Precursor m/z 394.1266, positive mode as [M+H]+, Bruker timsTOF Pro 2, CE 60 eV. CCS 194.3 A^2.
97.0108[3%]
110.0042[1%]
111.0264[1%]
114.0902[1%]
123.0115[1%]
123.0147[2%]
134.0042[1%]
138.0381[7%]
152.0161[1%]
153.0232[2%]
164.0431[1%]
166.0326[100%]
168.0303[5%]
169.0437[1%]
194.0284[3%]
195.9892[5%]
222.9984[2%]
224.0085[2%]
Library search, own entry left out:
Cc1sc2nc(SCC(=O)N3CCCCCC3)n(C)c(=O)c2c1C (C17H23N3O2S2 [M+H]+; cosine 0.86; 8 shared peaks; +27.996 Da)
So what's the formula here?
C18H23N3O3S2
Formula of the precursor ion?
C18H24N3O3S2+
What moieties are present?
amide, thioether, morpholine, thiophene, pyrimidine
Annotated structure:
Cc1c(C)sc2nc(SCC(=O)N3CCOC(C)C3)n(CC=C)c(=O)c12
